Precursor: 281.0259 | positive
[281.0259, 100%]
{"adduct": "[M+Na]+", "neutral_mass": "258.0365", "candidate_formulas": "C9H5F3N4O2 (+0.8 ppm), C14H8ClFN2 (+2.6 ppm), C7H16ClN2O2PS (+3.2 ppm); 15 CHNOPSFCl formulas within 5 ppm", "formula": "C9H5F3N4O2", "instrument": "Orbitrap ID-X", "collision_energy": "NCE 20%"}
